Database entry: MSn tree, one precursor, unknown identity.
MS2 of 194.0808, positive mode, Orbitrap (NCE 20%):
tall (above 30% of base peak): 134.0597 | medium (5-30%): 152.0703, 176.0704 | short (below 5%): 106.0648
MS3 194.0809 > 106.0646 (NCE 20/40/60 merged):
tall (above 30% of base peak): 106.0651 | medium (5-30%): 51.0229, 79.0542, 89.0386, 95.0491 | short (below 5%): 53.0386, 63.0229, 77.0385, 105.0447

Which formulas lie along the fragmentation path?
C10H12NO3+ -(C3H4O3)-> C7H8N+
Which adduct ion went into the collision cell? [M+H]+
Identify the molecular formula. C10H11NO3
Any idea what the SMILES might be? CC(=O)N(C)c1ccccc1C(=O)O
